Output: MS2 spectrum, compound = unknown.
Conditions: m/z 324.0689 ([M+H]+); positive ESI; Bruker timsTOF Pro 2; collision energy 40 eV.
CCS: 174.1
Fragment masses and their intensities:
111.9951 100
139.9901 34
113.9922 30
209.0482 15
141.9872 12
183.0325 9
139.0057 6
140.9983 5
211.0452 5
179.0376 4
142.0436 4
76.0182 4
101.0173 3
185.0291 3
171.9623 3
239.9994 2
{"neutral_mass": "323.0608", "precursor_ion": "C13H15ClN5OS+", "fragments": "209.0482 C10H10ClN2O+, 139.9901 C6H3ClNO+, 111.9951 C5H3ClN+", "formula": "C13H14ClN5OS", "groups": "amide, aniline nitrogen, pyridine, piperazine, aryl chloride", "name": "1-(5-chloropyridine-2-carbonyl)-4-(3-methyl-1,2,4-thiadiazol-5-yl)piperazine", "smiles": "Cc1nsc(N2CCN(C(=O)c3ccc(Cl)cn3)CC2)n1"}
